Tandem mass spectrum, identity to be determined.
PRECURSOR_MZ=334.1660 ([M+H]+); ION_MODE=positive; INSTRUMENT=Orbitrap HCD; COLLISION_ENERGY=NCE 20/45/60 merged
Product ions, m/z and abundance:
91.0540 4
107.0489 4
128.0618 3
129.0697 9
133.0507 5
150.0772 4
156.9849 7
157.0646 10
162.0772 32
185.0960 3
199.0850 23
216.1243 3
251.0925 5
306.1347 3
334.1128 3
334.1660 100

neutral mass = 333.1590
precursor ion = C19H20N5O+
fragments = 251.0925 C14H11N4O+, 199.0850 C10H9N5+, 162.0772 C7H8N5+, 157.0646 C11H9O+, 133.0507 C6H5N4+, 129.0697 C10H9+, 107.0489 C7H7O+, 91.0540 C7H7+
diagnostic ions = 91.0540 = benzyl/tropylium
formula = C19H19N5O
rdbe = 13
groups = aniline nitrogen, benzene ring, piperidine, pyrazole, pyrimidine
smiles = Cn1ncc2c(N3CCCC4(C=Cc5ccccc5O4)C3)ncnc21
